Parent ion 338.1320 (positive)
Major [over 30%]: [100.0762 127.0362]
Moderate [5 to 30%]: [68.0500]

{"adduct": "[M+H]+", "candidate_formulas": "C16H17F2N3O3 (+2.7 ppm), C8H22ClF2N7OS (-4.7 ppm), C10H22ClF2N3O5 (+9.3 ppm); 59 CHNOPSFCl formulas within 10 ppm", "formula": "C16H17F2N3O3", "groups": "amide; methoxy; benzene ring; pyrrolidine; aryl fluoride", "smiles": "COC1CC(c2nc(C)no2)N(C(=O)Cc2cc(F)ccc2F)C1", "instrument": "Bruker timsTOF Pro 2", "collision_energy": "40 eV", "ccs": "171.8"}
